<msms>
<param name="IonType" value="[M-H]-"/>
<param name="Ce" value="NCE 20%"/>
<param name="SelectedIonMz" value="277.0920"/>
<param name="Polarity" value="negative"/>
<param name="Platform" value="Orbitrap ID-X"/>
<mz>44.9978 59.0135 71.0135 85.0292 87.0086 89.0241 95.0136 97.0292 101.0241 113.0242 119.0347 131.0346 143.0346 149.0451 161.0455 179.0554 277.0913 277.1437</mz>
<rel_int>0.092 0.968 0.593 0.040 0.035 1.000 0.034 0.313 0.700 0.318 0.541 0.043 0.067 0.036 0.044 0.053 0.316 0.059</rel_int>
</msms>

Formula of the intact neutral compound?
C11H18O8
Name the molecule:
Securiterpenoside
Structure, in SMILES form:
C=C(CCOC1OC(CO)C(O)C(O)C1O)C(=O)O
